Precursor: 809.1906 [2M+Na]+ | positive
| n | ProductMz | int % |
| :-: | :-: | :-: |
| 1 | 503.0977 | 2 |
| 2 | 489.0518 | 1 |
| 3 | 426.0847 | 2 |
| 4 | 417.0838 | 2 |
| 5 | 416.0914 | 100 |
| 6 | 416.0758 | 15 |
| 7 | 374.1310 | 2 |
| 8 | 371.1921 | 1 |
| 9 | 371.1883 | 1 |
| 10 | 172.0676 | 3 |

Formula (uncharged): C17H19N3O6S
Instrument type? Bruker timsTOF Pro 2
Energy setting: 20/40/60 eV combined
